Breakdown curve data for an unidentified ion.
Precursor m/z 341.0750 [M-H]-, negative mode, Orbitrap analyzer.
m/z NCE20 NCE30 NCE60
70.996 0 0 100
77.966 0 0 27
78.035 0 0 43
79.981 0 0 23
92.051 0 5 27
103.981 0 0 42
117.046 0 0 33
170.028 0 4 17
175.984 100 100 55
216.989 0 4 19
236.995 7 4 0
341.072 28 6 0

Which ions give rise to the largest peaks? 175.984 C5H6NO2S2-, 92.051 C6H6N-, 79.981 H2NO2S-, 78.035 C5H4N-, 77.966 NO2S-. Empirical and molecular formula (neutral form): C13H18N4O3S2. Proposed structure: C(CNC(=O)c1sc(S(N)(=O)=O)cc1C)Cn1ccnc1C.
